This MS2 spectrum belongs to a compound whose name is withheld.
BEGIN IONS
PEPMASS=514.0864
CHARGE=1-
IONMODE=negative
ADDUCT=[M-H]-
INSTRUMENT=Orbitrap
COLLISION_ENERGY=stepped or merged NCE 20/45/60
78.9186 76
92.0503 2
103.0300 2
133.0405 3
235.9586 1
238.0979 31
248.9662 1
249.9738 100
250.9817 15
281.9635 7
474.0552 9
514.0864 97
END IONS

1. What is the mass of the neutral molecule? 515.0957
2. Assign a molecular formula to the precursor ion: C26H21BrN5O2-
3. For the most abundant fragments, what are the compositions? 250.9817 C10H8BrN2O-; 238.0979 C14H12N3O-; 78.9186 Br-
4. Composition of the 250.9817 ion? C10H8BrN2O-
5. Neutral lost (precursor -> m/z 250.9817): C16H13N3O
6. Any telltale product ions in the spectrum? 78.9186 = bromide
7. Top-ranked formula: C26H22BrN5O2
8. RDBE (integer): 18
9. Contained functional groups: amide; aniline nitrogen; benzene ring; pyridine; pyrimidine; aryl bromide; alkyne
10. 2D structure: c1cc(C(=O)NCc2cccnc2)ccc1N(CC#C)Cc1cc2c(=O)nc(C)[nH]c2cc1Br
